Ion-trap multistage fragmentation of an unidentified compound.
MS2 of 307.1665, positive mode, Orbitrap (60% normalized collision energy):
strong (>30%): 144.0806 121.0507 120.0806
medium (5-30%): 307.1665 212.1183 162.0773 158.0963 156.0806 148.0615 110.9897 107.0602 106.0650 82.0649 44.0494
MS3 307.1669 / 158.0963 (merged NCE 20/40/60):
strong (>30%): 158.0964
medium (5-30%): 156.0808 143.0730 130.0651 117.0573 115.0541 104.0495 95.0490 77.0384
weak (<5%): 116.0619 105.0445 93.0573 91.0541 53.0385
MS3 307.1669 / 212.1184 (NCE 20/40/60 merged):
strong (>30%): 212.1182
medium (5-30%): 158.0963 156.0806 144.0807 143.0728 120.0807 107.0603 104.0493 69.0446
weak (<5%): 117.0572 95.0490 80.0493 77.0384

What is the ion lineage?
C17H19N6+, minus C6H7N5 gives C11H12N+
1. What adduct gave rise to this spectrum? [M+H]+
2. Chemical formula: C17H18N6
3. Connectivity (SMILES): c1ccc(N2CC3CN(c4ccc5nncn5n4)CC3C2)cc1
